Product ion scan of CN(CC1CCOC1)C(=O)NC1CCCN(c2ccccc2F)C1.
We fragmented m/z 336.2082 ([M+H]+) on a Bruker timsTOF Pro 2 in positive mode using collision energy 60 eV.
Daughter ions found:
strong (>30%): 122.0408 [C7H5FN+] 178.1037 [C11H13FN+] 150.0722 [C9H9FN+] 136.0564 [C8H7FN+]
medium (5-30%): 124.0564 [C7H7FN+] 95.0299 [C6H4F+] 83.0498 [C5H7O+] 148.0565 [C9H7FN+] 176.0879 [C11H11FN+] 137.0641 [C8H8FN+] 109.0455 [C7H6F+] 163.0793 [C10H10FN+]
CCS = 175.8
